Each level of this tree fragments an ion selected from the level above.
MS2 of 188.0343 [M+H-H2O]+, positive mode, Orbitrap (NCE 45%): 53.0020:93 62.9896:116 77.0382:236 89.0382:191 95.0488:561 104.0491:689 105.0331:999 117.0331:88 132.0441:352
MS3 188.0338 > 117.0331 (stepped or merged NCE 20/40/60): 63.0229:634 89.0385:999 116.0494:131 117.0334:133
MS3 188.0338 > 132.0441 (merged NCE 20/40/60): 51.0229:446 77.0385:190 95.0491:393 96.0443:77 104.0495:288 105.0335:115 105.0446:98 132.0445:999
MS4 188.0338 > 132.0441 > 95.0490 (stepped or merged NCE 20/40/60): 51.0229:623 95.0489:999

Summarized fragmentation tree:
C10H6NO3+ -(C2O2)-> C8H6NO+
Anyone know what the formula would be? C10H7NO4. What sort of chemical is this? Organoheterocyclic compounds > Pyridines and derivatives. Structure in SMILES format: O=C(O)c1ccc(-c2ccco2)[nH]c1=O.
